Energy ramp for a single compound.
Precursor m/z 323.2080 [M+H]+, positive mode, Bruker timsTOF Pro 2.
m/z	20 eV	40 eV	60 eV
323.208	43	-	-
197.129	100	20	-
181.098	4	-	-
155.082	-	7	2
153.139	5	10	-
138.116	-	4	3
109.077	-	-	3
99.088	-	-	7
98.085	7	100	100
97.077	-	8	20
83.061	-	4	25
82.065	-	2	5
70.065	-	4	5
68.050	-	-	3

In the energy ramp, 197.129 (C10H17N2O2+) starts as the base peak and 98.085 (C5H10N2+) ends as it.
{"fragments": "197.129 C10H17N2O2+; 153.139 C9H17N2+; 98.085 C5H10N2+; 97.077 C5H9N2+; 83.061 C4H7N2+", "formula": "C16H26N4O3", "smiles": "c1(C(C)(C)C)nc(CN2CCN(C3CC(C)OC3=O)CC2)no1"}
